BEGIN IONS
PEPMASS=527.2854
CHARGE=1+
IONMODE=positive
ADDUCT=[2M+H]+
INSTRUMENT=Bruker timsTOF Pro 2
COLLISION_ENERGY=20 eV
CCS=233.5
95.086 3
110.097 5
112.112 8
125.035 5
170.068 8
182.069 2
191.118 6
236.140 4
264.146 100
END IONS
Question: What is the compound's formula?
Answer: C12H17N5O2
Question: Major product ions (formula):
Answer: 264.146 C12H18N5O2+; 170.068 C5H8N5O2+; 112.112 C7H14N+; 110.097 C7H12N+; 95.086 C7H11+
Question: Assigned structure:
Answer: NC(=O)Cn1cc(C(=O)NCC2(C3CC3)CC2)nn1
